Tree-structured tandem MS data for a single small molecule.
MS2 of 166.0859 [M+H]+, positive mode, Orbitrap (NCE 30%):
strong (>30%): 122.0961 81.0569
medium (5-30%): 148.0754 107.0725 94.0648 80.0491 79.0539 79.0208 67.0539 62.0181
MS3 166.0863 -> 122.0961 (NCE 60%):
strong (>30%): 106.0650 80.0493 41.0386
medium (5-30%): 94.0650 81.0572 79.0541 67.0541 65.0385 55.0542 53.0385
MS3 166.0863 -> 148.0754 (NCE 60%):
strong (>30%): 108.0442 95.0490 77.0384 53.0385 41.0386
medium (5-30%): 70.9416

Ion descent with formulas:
C9H12NO2+ -(CO2)-> C8H12N+
C9H12NO2+ -(H2O)-> C9H10NO+
Question: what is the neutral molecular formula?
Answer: C9H11NO2
Question: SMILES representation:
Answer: Cc1c(C(=O)O)ccn1C1CC1
Question: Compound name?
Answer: 1-cyclopropyl-2-methyl-1H-pyrrole-3-carboxylic acid
